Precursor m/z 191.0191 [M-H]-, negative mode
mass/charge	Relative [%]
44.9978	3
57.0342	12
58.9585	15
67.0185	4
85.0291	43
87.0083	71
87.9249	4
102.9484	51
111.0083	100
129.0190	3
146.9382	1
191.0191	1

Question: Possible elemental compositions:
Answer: C7H7ClF2N2 (-1.1 ppm), C5H3F3N4O (+2.5 ppm), C6H8O7 (-3.3 ppm), C7H9FO3S (+3.8 ppm)
Question: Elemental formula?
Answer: C6H8O7
Question: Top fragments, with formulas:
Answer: 111.0083 C5H3O3-, 87.0083 C3H3O3-, 85.0291 C4H5O2-
Question: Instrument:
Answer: Orbitrap ID-X
Question: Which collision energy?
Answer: NCE 30%
